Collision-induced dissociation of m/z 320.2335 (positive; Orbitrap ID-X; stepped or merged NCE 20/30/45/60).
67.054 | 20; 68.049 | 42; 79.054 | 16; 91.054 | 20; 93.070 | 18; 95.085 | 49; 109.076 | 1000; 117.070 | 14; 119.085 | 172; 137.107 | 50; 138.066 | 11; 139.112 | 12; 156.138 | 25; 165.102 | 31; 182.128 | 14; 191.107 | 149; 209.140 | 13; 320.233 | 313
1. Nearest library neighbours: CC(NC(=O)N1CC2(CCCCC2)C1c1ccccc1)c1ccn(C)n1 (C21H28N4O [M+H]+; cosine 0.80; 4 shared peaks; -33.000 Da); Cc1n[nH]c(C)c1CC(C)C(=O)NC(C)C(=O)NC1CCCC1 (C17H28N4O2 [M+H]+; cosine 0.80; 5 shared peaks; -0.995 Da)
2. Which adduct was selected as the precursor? [M+H]+
3. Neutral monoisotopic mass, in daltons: 319.2260
4. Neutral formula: C18H29N3O2
5. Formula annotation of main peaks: 191.107 C12H15O2+; 165.102 C9H13N2O+; 137.107 C8H13N2+; 119.085 C9H11+; 109.076 C6H9N2+; 95.085 C7H11+; 68.049 C4H6N+
6. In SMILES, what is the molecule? Cc1n[nH]c(C)c1CC(C)C(=O)NC1CCCC12CCOCC2
